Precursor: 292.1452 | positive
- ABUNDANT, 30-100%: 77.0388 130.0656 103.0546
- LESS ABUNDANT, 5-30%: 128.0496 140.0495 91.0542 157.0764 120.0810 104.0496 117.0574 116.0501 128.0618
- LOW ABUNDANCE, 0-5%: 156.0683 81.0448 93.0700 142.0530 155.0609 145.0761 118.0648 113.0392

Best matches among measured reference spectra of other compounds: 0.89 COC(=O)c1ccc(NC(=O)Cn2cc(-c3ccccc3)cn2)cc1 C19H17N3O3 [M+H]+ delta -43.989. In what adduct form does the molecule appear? [M+H]+. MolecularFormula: C18H17N3O. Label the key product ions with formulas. 140.0495 C10H6N+, 130.0656 C9H8N+, 128.0496 C9H6N+, 91.0542 C7H7+, 77.0388 C6H5+. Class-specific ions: 77.0388 = phenyl. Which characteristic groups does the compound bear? amide, benzene ring, pyrazole. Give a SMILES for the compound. Cc1ccccc1NC(=O)Cn1cc(-c2ccccc2)cn1. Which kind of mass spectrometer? Bruker timsTOF Pro 2. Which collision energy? 60 eV. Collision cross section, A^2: 172.1.
